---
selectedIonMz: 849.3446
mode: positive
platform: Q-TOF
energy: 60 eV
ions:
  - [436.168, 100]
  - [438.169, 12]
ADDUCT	[2M+Na]+
FORMULA	C22H27N3O3S
PRECURSOR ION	C44H54N6NaO6S2+
